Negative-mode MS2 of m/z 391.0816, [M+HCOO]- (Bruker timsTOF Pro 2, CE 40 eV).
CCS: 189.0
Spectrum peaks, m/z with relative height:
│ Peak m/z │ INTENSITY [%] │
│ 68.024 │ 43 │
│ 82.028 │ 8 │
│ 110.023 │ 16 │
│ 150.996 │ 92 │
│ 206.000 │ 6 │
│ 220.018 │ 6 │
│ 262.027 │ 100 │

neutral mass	346.0833
formula	C16H15ClN4O3
fragments	262.027 C13H9ClNO3-; 150.996 C8H4ClO-; 110.023 C5H4NO2-; 82.028 C4H4NO-; 68.024 C2H2N3-
smiles	O=C(c1cc2cc(Cl)ccc2o1)N1CCC(O)(Cn2ccnn2)C1
